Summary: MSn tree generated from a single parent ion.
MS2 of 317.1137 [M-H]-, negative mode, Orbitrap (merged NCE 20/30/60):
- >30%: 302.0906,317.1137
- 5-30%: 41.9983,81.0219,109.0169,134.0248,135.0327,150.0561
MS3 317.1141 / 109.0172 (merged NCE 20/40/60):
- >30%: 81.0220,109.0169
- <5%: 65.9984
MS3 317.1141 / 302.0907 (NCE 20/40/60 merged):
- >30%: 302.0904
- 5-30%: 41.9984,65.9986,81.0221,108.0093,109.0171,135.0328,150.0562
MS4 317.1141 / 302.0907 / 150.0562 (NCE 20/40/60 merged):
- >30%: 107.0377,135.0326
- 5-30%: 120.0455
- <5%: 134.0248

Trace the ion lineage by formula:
C16H17N2O5-, minus C11H14NO3 gives C5H3NO2-
C16H17N2O5-, minus CH3 gives C15H14N2O5-, minus C7H6NO3 gives C8H8NO2-
Formula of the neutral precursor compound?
C16H18N2O5
Enter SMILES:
[nH]1cc(OC)c(=O)cc1C(=O)NCc1ccc(OC)c(OC)c1
